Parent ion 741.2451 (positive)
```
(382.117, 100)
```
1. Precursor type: [2M+Na]+
2. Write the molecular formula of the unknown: C21H17N3O3
3. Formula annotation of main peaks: 382.117 C21H17N3NaO3+
4. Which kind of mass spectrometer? Bruker timsTOF Pro 2
5. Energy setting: 20 eV
6. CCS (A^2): 259.6
